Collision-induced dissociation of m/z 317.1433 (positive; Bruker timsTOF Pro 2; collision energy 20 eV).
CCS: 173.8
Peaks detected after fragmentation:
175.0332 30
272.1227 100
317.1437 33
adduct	[M+H]+
neutral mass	316.1358
candidate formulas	C16H20N4OS (+0.8 ppm), C8H24N6O3S2 (+2.8 ppm), C8H21FN6O4S (+9.9 ppm); 44 CHNOPSFCl formulas within 10 ppm
formula	C16H20N4OS
precursor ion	C16H21N4OS+
fragments	272.1227 C15H18N3S+, 175.0332 C9H7N2S+
smiles	c1ccc(-c2nc(CN3CCCCC3(C)C(N)=O)cs2)nc1
